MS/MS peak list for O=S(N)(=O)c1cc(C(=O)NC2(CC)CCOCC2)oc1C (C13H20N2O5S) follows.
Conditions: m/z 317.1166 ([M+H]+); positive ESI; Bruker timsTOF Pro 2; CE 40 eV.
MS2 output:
m/z rel_int annotation
79.019 4 C5H3O+
95.086 8 C7H11+
123.009 11
140.035 10
144.996 12 C5H5O3S+
170.975 17 C6H3O4S+
188.002 100 C6H6NO4S+
205.028 60 C6H9N2O4S+
